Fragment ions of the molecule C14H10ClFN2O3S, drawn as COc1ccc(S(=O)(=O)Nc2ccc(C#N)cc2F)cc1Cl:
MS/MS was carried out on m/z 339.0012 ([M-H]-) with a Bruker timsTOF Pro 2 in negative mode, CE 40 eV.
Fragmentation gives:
260.0162 42 C13H7FNO2S-
259.0069 12
240.0097 100
224.0388 6
212.0145 22
204.0324 6
188.9990 12
176.0385 8
141.9821 6
125.9886 5
115.0302 7 C7H3N2-
